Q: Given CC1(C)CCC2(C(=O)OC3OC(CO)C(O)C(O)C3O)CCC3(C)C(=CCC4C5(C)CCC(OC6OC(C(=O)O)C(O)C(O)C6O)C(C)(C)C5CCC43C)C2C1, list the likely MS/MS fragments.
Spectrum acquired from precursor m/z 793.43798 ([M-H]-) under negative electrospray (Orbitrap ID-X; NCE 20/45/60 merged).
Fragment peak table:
793.43519 100 C42H65O14-
631.38394 13 C36H55O9-
587.39384 6 C35H55O7-
569.38343 39 C35H53O6-
509.36250 5 C33H49O4-
497.36253 16 C32H49O4-
455.35169 30 C30H47O3-
157.01380 4 C6H5O5-
129.01891 3 C5H5O4-
117.01880 4 C4H5O4-
115.00300 3 C4H3O4-
113.02384 36 C5H5O3-
99.00814 6 C4H3O3-
95.01322 9 C5H3O2-
87.00814 5 C3H3O3-
85.02891 63 C4H5O2-
75.00816 87 C2H3O3-
72.99252 5 C2HO3-
71.01326 9 C3H3O2-
